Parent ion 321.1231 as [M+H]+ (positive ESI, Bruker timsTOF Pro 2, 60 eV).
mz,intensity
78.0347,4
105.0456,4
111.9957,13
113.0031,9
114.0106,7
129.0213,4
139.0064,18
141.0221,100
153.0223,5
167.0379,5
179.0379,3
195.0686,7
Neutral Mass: 320.1152
Precursor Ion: C14H18ClN6O+
Fragments: 141.0221 C6H6ClN2+; 139.0064 C6H4ClN2+; 111.9957 C5H3ClN+
Formula: C14H17ClN6O
Rdbe: 9
Groups: amide, aniline nitrogen, pyridine, piperidine, imidazole, aryl chloride
Smiles: NC(=O)c1ncn(C2CCN(c3ccncc3Cl)CC2)c1N
